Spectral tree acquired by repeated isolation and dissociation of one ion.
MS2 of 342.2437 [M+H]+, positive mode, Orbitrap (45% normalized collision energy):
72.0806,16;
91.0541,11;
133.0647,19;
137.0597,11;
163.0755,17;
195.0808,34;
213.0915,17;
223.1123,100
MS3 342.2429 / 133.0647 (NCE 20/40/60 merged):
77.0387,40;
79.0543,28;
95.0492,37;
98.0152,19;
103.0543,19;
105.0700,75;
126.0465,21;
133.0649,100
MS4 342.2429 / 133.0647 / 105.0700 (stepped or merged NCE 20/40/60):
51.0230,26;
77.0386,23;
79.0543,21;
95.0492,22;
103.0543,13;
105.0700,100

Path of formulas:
C22H32NO2+, minus C13H23NO gives C9H9O+, minus CO gives C8H9+
{"formula": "C22H31NO2", "smiles": "CC(C)N(CCC(c1ccccc1)c1cc(CO)ccc1O)C(C)C", "name": "Desfesoterodine"}
